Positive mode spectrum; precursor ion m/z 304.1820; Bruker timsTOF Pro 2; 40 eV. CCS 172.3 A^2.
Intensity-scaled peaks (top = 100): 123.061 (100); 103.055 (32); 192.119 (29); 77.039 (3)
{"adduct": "[M+H]+", "formula": "C17H22FN3O", "smiles": "CC(C)c1nnc(CN(CCc2cccc(F)c2)C2CC2)o1", "name": "N-[2-(3-fluorophenyl)ethyl]-N-{[5-(propan-2-yl)-1,3,4-oxadiazol-2-yl]methyl}cyclopropanamine"}
